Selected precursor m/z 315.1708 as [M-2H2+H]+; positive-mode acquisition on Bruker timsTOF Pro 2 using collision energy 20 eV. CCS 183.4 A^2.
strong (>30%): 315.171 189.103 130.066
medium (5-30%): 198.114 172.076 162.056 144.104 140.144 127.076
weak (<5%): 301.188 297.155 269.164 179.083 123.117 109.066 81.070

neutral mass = 318.1943
formula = C18H26N2O3
rdbe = 7
smiles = CC(O)(CNC(=O)CNC(=O)c1ccccc1)C1CCCCC1
